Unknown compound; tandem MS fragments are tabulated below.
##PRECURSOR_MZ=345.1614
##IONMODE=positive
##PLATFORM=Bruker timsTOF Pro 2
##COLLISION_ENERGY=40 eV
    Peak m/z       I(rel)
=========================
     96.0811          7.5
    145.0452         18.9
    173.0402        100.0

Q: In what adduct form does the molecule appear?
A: [M+H]+
Q: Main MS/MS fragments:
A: 173.0402 C11H6FO+; 145.0452 C10H6F+; 96.0811 C6H10N+
Q: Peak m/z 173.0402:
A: C11H6FO+
Q: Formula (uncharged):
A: C19H21FN2O3
Q: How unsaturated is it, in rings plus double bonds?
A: 10
Q: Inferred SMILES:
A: c1ccc2c(F)ccc(C(=O)N3CCCC(O)(CC(=O)NC)C3)c2c1
